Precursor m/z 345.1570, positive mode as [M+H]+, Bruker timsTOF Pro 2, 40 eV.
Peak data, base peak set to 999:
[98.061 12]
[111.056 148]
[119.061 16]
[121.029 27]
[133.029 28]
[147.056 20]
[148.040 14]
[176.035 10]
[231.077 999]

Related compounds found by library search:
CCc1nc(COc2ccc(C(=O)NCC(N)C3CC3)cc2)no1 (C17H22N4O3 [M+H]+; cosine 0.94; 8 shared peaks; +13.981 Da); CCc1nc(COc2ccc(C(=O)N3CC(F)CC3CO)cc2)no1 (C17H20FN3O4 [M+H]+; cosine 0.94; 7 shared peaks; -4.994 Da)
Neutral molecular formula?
C17H20N4O4
Rings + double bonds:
10
Candidate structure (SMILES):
CCc1nc(COc2ccc(C(=O)NC3CCN(C)C3=O)cc2)no1
State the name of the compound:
4-[(5-ethyl-1,2,4-oxadiazol-3-yl)methoxy]-N-(1-methyl-2-oxopyrrolidin-3-yl)benzamide
